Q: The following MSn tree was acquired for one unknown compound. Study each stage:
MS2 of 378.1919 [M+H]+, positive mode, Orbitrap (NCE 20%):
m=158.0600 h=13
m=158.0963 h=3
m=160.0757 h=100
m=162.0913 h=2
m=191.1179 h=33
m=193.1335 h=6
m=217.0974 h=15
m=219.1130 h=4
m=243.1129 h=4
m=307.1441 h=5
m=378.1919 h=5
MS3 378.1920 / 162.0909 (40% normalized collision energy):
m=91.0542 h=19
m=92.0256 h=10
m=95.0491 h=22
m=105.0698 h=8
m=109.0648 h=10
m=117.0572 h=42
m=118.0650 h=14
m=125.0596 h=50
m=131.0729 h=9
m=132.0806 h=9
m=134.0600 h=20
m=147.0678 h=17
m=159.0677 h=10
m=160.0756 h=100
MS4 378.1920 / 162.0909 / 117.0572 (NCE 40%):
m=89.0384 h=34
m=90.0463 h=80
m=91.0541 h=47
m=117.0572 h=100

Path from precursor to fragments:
C21H24N5O2+, minus C11H12N4O gives C10H12NO+, minus C2H5O gives C8H7N+
- Chemical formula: C21H23N5O2
- Structure, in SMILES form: O(C)c1cccc(N2CCN(C(=O)c3cn(-c4ccc(C)cc4)nn3)CC2)c1
